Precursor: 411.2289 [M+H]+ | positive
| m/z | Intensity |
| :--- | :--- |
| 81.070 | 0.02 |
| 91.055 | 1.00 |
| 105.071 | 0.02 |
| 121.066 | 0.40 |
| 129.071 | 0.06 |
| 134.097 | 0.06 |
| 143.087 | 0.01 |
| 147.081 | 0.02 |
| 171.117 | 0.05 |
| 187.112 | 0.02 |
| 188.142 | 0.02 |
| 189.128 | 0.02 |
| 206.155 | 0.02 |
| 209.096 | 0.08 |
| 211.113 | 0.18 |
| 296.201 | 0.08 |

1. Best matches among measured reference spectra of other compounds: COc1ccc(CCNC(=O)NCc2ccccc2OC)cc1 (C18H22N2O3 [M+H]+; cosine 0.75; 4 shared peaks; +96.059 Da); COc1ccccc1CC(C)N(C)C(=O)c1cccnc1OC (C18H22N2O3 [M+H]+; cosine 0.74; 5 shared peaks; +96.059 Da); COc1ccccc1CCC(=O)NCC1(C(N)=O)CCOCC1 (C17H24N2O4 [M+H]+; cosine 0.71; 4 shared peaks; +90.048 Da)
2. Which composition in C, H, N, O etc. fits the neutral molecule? C24H30N2O4
3. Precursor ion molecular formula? C24H31N2O4+
4. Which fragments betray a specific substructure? 91.055 = benzyl/tropylium
5. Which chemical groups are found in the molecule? amide; methoxy; carbamate; benzene ring
6. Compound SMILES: COc1ccc(C2CCCCCN2C(=O)C(C)NC(=O)OCc2ccccc2)cc1
7. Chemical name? benzyl N-{1-[2-(4-methoxyphenyl)azepan-1-yl]-1-oxopropan-2-yl}carbamate
8. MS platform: Bruker timsTOF Pro 2
9. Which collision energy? 40 eV
10. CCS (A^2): 200.7
